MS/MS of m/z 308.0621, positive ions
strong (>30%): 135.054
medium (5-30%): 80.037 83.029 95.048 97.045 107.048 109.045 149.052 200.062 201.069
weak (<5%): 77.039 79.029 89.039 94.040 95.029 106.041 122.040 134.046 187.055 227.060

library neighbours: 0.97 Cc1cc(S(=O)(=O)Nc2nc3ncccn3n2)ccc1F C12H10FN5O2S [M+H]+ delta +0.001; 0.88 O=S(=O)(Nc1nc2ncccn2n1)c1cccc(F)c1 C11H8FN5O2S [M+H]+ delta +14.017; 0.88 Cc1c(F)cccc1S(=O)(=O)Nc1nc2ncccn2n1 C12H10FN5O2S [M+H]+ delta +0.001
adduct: [M+H]+
formula: C12H10FN5O2S
fragments: 109.045 C7H6F+, 97.045 C6H6F+, 95.029 C6H4F+, 77.039 C6H5+
smiles: Cc1ccc(S(=O)(=O)Nc2nc3ncccn3n2)cc1F
instrument: Bruker timsTOF Pro 2
collision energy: 60 eV
ccs: 165.3
